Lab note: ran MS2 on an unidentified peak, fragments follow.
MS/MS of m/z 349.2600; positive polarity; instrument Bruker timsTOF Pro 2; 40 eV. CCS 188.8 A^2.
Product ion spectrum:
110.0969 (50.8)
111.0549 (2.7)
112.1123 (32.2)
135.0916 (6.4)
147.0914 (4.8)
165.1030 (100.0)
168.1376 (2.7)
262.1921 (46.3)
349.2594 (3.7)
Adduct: [M+H]+
Neutral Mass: 348.2525
Fragments: 262.1921 C15H24N3O+; 165.1030 C9H13N2O+; 147.0914 C9H11N2+; 135.0916 C8H11N2+; 112.1123 C7H14N+; 110.0969 C7H12N+
Neutral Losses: C4H9NO (morpholine) to 262.1921
Formula: C19H32N4O2
Smiles: Cn1ccnc1C1OCCC1CN1CCC(CN2CCOCC2)CC1
